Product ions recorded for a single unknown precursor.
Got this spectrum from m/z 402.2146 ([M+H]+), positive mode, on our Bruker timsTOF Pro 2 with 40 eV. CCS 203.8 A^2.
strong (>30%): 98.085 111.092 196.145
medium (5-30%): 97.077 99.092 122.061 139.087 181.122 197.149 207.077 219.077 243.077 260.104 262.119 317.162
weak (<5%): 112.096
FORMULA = C20H27N5O4
SMILES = COc1cc2nc(CN3CCN(CC(=O)NC4CC4)CC3)[nH]c(=O)c2cc1OC
